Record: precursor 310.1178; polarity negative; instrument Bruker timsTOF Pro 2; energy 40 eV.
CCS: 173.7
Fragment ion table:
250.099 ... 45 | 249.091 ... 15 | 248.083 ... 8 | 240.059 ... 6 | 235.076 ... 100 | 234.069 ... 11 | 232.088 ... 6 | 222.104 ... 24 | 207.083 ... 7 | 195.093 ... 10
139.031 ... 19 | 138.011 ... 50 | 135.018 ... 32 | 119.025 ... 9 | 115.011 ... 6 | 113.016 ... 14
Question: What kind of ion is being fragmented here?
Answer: [M-H]-
Question: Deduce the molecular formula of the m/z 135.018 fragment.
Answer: C4H2F3N2-
Question: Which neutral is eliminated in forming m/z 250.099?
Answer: F3H3
Question: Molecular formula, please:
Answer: C15H16F3N3O
Question: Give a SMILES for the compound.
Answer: Cc1cccc(C(C)NC(=O)c2nc[nH]c2C(F)(F)F)c1C
